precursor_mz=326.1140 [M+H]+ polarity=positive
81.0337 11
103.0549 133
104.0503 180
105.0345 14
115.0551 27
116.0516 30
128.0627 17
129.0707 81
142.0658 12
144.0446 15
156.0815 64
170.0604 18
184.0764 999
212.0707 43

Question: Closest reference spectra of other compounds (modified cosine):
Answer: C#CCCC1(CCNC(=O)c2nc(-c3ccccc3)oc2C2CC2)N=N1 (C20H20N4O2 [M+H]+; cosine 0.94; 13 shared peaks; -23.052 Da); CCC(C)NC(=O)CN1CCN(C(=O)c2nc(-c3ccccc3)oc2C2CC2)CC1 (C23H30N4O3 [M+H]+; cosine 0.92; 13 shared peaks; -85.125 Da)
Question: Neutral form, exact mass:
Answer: 325.1063
Question: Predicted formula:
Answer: C17H15N3O4
Question: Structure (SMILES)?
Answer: Cc1nonc1COC(=O)c1nc(-c2ccccc2)oc1C1CC1
Question: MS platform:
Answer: Bruker timsTOF Pro 2
Question: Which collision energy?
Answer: 40 eV
Question: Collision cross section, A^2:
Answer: 178.0
